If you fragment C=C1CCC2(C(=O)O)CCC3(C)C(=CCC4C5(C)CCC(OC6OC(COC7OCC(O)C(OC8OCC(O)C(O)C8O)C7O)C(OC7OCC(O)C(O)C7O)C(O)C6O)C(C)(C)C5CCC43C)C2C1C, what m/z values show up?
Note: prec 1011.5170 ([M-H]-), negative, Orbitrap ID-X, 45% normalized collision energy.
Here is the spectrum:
(59.0135 213) = C2H3O2- | (71.0135 999) = C3H3O2- | (73.0295 171) = C3H5O2- | (85.0292 575) = C4H5O2- | (89.0242 408) = C3H5O3- | (97.0294 197) = C5H5O2- | (99.0086 190) = C4H3O3- | (101.0241 374) = C4H5O3- | (113.0242 891) = C5H5O3- | (125.0242 305) = C6H5O3- | (131.0347 599) = C5H7O4- | (143.0351 167) = C6H7O4- | (453.3362 988) = C30H45O3-.
